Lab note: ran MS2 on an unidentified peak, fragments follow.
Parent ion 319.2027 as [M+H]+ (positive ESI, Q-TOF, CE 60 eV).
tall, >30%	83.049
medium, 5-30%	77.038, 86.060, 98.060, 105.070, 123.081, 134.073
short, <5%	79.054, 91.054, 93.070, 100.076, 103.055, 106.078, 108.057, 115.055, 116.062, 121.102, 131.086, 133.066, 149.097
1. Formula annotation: C18H26N2O3
2. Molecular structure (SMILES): Cc1cc(C)cc(OCCNC(=O)CCNC(=O)C2CC2C)c1
